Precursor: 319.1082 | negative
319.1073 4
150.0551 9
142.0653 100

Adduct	[M-H]-
Formula	C19H16N2O3
Fragments	150.0551 C8H8NO2-, 142.0653 C10H8N-
Smiles	O=C(Nc1ccc2c(c1)OCCO2)Nc1cccc2ccccc12
Instrument	Orbitrap ID-X
Collision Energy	NCE 15%
